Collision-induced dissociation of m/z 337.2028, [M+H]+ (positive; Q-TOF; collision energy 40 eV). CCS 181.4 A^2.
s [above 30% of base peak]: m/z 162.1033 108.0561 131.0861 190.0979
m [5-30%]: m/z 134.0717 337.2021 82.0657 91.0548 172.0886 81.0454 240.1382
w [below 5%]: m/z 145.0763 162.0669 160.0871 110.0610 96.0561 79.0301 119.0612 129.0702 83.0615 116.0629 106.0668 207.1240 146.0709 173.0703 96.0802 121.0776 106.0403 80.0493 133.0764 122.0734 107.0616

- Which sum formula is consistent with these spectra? C20H24N4O
- Deduced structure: c1(N2CCC(C(=O)NC3CCc4ccccc4C3)CC2)cnccn1
